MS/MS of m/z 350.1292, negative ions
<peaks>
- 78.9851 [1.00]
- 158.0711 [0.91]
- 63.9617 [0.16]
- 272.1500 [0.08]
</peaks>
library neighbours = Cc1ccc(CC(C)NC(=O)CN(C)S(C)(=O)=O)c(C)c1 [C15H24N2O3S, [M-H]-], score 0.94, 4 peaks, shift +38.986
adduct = [M-H]-
formula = C15H21N5O3S
smiles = Cc1cc(-c2ccncc2)nn1CCNC(=O)CN(C)S(C)(=O)=O
instrument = Orbitrap ID-X
collision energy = NCE 30
